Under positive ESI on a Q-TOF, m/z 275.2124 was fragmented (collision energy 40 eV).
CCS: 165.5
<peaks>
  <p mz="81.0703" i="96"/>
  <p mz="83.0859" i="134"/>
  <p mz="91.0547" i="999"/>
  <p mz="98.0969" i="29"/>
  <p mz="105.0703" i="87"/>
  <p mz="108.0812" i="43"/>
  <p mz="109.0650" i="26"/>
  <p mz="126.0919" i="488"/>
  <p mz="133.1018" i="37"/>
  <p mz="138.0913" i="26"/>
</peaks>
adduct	[M+H]+
formula	C17H26N2O
groups	amide; secondary amine; benzene ring
name	3-[(2-methyl-2-phenylpropyl)amino]cyclohexane-1-carboxamide
smiles	C(NC1CCCC(C(N)=O)C1)C(C)(C)c1ccccc1
